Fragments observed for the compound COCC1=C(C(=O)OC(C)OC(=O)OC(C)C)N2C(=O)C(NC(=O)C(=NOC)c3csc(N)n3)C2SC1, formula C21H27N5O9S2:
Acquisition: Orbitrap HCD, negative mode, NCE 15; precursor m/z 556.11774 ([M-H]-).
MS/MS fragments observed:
59.04995:0.04, 103.03983:0.17, 147.06592:0.19, 182.02762:0.05, 195.03394:0.04, 239.02365:0.20, 265.00259:0.04, 364.05270:0.08, 376.01700:0.06, 377.02457:0.16, 408.04300:1.00
